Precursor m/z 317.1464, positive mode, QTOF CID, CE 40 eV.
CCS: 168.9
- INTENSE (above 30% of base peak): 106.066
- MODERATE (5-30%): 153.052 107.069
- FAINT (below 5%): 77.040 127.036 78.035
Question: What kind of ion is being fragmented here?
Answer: [M+H]+
Question: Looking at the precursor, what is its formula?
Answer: C18H19F2N2O+
Question: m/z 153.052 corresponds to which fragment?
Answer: C9H7F2+
Question: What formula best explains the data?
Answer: C18H18F2N2O
Question: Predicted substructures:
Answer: amide; benzene ring; pyridine; aryl fluoride
Question: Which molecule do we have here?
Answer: 1-(2,6-difluorophenyl)-N-[2-(pyridin-4-yl)ethyl]cyclobutane-1-carboxamide
Question: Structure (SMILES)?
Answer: O=C(NCCc1ccncc1)C1(c2c(F)cccc2F)CCC1
